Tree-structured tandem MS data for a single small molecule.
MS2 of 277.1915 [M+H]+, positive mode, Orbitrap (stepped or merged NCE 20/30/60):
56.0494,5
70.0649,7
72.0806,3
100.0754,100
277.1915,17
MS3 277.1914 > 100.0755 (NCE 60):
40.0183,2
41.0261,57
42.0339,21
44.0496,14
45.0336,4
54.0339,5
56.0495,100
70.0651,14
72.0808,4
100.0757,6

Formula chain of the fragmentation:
C16H25N2O2+ -(C11H15NO)-> C5H10NO+
{"formula": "C16H24N2O2", "class": "Organoheterocyclic compounds > Indoles and derivatives", "smiles": "CCc1c(C)[nH]c2c1C(=O)C(CN1CCOCC1)CC2", "name": "Molindone"}
